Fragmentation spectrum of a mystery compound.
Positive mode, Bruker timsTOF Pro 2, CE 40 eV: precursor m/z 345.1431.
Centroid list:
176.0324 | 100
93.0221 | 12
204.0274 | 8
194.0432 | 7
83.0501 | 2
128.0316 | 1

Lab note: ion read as [M+H]+, so M = 345.1431 - 1.0073 = 344.1358 Da.
Taking C16H19F3N2O3 from the 71 candidates at 10 ppm (+3.0 ppm error, RDBE 7).
Assign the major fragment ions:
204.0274 C8H5F3NO2+, loss of C8H15NO
176.0324 C7H5F3NO+, loss of C9H15NO2
Cleaved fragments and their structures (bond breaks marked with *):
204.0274 *C(=O)c1cccc(OCC(F)(F)F)n1
176.0324 *c1cccc(OCC(F)(F)F)n1
Output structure O=C(c1cccc(OCC(F)(F)F)n1)N(CC1CCOC1)C1CC1, formula C16H19F3N2O3.
